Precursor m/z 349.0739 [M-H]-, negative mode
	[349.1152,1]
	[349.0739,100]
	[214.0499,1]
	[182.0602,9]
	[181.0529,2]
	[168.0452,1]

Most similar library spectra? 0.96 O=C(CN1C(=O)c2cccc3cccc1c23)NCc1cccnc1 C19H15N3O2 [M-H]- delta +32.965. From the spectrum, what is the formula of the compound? C20H15ClN2O2. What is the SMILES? Cc1cc(Cl)ccc1NC(=O)CN1C(=O)c2cccc3cccc1c23. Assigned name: N-(4-chloro-2-methylphenyl)-2-(2-oxobenzo[cd]indol-1(2H)-yl)acetamide. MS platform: Orbitrap ID-X. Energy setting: 20% (normalized).
